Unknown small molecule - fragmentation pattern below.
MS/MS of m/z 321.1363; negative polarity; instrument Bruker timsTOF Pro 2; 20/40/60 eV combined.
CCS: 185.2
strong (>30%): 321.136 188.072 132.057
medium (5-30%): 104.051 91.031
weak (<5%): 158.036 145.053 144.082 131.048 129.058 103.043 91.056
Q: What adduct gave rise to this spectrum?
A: [M-H]-
Q: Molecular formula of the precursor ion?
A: C18H17N4O2-
Q: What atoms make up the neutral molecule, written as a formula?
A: C18H18N4O2
Q: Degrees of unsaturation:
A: 12
Q: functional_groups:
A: amide, benzene ring, pyrazole
Q: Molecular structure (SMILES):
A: Cc1cccc(C(=O)NC(C)C(=O)Nc2ccc3c[nH]nc3c2)c1
